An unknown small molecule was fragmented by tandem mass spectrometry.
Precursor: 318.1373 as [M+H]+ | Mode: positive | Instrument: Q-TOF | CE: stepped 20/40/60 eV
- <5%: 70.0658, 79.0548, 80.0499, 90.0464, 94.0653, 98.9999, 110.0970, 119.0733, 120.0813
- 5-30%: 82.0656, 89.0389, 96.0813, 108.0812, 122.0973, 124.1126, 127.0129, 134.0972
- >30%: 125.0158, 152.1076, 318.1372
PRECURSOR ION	C17H21ClN3O+
DIAGNOSTIC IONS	125.0158 = chlorobenzyl
FORMULA	C17H20ClN3O
RDBE	9
SMILES	Clc1ccc(Cc2noc(C3CCN(C4CC4)CC3)n2)cc1
